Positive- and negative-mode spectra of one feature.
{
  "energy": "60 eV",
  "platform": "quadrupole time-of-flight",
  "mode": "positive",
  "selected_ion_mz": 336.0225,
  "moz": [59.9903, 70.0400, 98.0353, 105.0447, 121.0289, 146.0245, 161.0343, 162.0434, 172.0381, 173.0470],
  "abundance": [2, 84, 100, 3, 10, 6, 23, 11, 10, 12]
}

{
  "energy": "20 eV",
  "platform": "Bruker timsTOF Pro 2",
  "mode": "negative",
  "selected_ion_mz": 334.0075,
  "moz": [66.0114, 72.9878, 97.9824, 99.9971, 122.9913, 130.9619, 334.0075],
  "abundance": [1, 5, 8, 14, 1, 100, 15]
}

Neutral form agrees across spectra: 335.0152 from 336.0225 as [M+H]+; 335.0148 from 334.0075 as [M-H]-.
Formula	C12H9N5O3S2
Fragments	from the [M-H]- precursor, 99.9971 C2H2N3S-; 97.9824 C2N3S-
Smiles	Nc1nnc(SCc2nc(-c3ccc4c(c3)OCO4)no2)s1
